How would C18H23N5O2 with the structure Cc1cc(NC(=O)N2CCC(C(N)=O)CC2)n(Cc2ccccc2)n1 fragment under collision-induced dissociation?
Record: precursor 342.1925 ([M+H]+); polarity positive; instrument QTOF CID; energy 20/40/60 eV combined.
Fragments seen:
84.0813 <5%>
91.0549 <100%>
112.0764 <19%>
129.1029 <34%>
155.0823 <3%>
214.0983 <97%>
342.1943 <17%>
